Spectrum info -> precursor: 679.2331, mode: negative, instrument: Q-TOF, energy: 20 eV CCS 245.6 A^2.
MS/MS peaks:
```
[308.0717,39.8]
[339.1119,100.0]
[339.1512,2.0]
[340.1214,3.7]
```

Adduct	[2M-H]-
Formula	C14H20N4O4S
